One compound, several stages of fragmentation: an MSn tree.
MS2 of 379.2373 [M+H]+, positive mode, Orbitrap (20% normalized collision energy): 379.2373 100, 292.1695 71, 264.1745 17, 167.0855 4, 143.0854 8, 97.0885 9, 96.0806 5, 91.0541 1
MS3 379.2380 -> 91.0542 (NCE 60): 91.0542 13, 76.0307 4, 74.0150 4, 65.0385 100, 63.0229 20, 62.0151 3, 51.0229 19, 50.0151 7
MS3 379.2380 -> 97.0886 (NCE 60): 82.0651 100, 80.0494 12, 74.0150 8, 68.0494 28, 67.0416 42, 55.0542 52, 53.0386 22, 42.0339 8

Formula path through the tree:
C24H31N2O2+ -(C17H24N2O2)-> C7H7+
C24H31N2O2+ -(C18H20NO2)-> C6H11N+
Write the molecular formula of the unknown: C24H30N2O2
Give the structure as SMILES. CCN1CC(CCN2CCOCC2)C(c2ccccc2)(c2ccccc2)C1=O
Title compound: doxapram
